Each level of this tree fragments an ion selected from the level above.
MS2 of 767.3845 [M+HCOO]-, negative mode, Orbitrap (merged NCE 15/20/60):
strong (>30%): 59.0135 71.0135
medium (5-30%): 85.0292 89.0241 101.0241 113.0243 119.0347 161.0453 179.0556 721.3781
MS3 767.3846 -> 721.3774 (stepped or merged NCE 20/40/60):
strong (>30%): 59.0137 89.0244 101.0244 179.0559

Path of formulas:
C39H59O15- -(CH2O2)-> C38H57O13-
- So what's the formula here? C38H58O13
- What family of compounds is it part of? Prenol lipids / Triterpenoids
- Write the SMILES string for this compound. CC(=O)OC1C(O)CC2(C)C(CCC3(C)C2CC=C2C4C5(CCC(COC6OC(CO)C(O)C(O)C6O)(OC5=O)C4(C)O)C(O)CC23C)C1(C)C
